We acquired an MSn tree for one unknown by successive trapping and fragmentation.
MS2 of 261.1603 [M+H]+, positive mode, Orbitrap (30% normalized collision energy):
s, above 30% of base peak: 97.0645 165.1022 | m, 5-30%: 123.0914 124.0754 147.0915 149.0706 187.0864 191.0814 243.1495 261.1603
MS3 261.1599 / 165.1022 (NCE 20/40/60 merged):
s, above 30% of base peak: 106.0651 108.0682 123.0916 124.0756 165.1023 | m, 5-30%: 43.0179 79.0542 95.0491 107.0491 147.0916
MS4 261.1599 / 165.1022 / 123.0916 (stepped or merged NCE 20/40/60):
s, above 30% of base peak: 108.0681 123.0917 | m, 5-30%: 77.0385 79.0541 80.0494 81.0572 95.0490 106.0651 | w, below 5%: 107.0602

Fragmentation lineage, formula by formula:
C15H21N2O2+, minus C6H8O gives C9H13N2O+, minus C2H2O gives C7H11N2+
1. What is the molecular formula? C15H20N2O2
2. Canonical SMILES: C1C(C(=O)Nc2cccc(NC(C)=O)c2C)C1(C)C
